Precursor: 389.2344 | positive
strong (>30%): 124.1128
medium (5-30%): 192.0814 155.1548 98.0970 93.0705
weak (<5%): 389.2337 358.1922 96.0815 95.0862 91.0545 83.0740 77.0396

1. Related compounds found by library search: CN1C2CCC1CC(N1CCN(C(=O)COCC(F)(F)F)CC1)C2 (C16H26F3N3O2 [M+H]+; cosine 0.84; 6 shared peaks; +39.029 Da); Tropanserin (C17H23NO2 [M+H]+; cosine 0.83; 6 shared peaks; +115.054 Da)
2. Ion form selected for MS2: [M+H]+
3. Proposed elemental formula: C24H28N4O
4. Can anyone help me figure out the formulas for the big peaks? 358.1922 C23H24N3O+; 192.0814 C14H10N+; 155.1548 C9H19N2+; 124.1128 C8H14N+; 98.0970 C6H12N+; 93.0705 C7H9+; 83.0740 C5H9N+
5. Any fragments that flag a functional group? 91.0545 = benzyl/tropylium
6. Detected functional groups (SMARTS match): tertiary amine, nitrile, urea, benzene ring, piperidine, pyrrolidine
7. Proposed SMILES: CN(C(=O)NCc1ccc(-c2ccccc2C#N)cc1)C1CC2CCC(C1)N2C
8. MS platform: Bruker timsTOF Pro 2
9. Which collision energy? 40 eV
10. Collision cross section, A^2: 191.2
